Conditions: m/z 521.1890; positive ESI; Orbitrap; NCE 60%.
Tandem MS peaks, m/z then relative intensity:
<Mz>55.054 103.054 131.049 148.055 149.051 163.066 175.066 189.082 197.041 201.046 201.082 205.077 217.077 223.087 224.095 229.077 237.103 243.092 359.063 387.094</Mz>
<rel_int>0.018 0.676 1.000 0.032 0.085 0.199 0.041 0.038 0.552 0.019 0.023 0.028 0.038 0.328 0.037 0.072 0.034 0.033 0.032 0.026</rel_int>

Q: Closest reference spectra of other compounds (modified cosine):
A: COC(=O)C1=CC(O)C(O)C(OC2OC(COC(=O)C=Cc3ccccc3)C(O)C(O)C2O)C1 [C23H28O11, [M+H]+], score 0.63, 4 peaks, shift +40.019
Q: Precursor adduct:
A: [M+H]+
Q: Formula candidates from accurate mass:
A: C16H25F5N8O6 (0.0 ppm), C26H27F3N2O6 (-0.8 ppm), C15H32ClF2N10O2PS (-1.4 ppm), C17H26F6N8O2S (+2.6 ppm), C23H34ClF5O3S (-3.9 ppm); 220 CHNOPSFCl formulas within 5 ppm
Q: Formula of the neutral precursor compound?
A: C26H27F3N2O6
Q: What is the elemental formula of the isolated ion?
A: C26H28F3N2O6+
Q: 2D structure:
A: CC(C)(CO)c1cc2cc(NC(=O)C3(c4ccc5c(c4)OC(F)(F)O5)CC3)c(F)cc2n1CC(O)CO
Q: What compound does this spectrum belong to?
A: Tezacaftor
